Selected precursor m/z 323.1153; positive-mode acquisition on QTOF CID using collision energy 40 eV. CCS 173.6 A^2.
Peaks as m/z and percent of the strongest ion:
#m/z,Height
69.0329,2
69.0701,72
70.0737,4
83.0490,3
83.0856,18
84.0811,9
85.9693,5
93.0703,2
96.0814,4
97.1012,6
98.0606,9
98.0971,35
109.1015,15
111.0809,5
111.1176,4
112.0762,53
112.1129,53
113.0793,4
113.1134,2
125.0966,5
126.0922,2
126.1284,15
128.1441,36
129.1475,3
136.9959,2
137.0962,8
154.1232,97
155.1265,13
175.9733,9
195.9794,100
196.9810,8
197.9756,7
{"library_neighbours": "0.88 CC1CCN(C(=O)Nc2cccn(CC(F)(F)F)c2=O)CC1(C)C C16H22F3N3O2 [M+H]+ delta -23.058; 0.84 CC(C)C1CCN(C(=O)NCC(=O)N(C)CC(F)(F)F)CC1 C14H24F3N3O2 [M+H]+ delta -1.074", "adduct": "[M+H]+", "neutral_mass": "322.1075", "formula": "C12H17F3N4OS", "fragments": "195.9794 C4HF3N3OS+, 154.1232 C9H16NO+, 69.0701 C5H9+", "diagnostic_ions": "84.0811 = tetrahydropyridinium (piperidine type)", "smiles": "CC(C)C1CCN(C(=O)Nc2nnc(C(F)(F)F)s2)CC1"}
